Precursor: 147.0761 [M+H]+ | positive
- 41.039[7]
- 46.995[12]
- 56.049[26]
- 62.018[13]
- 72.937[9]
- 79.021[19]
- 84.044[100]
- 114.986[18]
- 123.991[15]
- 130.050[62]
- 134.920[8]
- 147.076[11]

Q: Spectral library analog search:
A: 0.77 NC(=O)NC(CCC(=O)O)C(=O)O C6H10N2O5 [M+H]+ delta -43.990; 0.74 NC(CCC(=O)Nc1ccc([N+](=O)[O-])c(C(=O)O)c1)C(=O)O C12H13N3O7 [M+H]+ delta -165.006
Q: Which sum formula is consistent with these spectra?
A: C5H10N2O3
Q: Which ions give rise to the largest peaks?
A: 130.050 C5H8NO3+; 84.044 C4H6NO+; 56.049 C3H6N+; 41.039 C3H5+
Q: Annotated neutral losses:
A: H3N (ammonia) to 130.050
Q: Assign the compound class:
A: Organic acids and derivatives > Carboxylic acids and derivatives > Amino acids, peptides, and analogues
Q: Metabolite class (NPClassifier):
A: Amino acids and Peptides > Small peptides > Aminoacids
Q: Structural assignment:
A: NC(=O)CCC(N)C(=O)O
Q: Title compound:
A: glutamine
Q: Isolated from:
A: Caenorhabditis elegans, Homo sapiens, among others
Q: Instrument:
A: Orbitrap ID-X, MSn scans merged into one pseudo-MS2
Q: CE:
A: stepped or merged NCE 15/20/40/60
